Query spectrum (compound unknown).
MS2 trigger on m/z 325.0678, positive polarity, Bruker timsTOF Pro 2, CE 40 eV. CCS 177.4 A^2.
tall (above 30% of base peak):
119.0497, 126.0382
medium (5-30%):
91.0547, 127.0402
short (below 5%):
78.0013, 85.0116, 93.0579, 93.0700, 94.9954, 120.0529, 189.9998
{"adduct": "[M+H]+", "neutral_mass": "324.0602", "precursor_ion": "C14H17N2O3S2+", "fragments": "119.0497 C8H7O+, 91.0547 C7H7+", "formula": "C14H16N2O3S2", "rdbe": "8", "groups": "amide; sulfonamide; benzene ring; thiophene", "smiles": "CNS(=O)(=O)c1ccc(CNC(=O)c2ccccc2C)s1", "name": "2-methyl-N-{[5-(methylsulfamoyl)thiophen-2-yl]methyl}benzamide"}
